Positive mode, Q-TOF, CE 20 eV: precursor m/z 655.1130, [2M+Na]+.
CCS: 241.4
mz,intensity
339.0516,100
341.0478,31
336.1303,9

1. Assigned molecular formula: C16H13ClN2O3
